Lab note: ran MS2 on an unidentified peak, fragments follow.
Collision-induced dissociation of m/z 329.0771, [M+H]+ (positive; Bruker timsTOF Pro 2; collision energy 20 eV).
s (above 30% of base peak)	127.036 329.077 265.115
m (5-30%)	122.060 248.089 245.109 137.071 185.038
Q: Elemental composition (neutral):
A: C14H14F2N2O3S
Q: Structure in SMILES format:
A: C(NS(=O)(=O)Cc1c(F)cccc1F)c1cccc(OC)n1
